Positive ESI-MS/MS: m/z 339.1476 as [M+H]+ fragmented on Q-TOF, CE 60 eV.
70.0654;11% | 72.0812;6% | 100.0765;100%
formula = C17H23ClN2O3
name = 1-[(3R,4S)-3-(4-chlorophenyl)-4-(hydroxymethyl)pyrrolidin-1-yl]-2-(morpholin-4-yl)ethan-1-one
smiles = O=C(CN1CCOCC1)N1CC(CO)C(c2ccc(Cl)cc2)C1
